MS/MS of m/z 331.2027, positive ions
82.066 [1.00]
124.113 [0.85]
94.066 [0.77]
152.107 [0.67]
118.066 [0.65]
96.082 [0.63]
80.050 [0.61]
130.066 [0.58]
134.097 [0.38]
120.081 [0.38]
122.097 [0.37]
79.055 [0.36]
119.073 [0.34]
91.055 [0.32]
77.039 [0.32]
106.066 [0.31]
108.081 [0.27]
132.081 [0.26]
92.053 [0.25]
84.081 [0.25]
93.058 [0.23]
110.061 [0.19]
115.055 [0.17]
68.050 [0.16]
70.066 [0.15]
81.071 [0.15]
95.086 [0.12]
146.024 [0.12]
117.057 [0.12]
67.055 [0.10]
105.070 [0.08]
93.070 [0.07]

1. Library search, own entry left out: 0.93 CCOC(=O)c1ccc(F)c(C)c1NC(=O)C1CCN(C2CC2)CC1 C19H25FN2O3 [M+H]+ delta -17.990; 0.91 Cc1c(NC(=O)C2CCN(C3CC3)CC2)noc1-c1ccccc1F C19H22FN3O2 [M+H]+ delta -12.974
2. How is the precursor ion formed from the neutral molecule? [M+H]+
3. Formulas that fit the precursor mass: C10H28FN6O3P (+2.9 ppm), C19H26N2O3 (+3.3 ppm), C16H30N2O3S (-6.9 ppm), C14H24F2N6O (-7.7 ppm); 26 CHNOPSFCl formulas within 10 ppm
4. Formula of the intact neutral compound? C19H26N2O3
5. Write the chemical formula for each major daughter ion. 152.107 C9H14NO+; 130.066 C9H8N+; 124.113 C8H14N+; 118.066 C8H8N+; 96.082 C6H10N+; 94.066 C6H8N+; 82.066 C5H8N+; 80.050 C5H6N+
6. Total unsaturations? 8
7. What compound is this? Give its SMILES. C1(C(=O)N(CC)c2ccccc2C(=O)OC)CCN(C2CC2)CC1
8. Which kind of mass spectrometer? Bruker timsTOF Pro 2
9. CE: 60 eV
10. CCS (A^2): 178.2
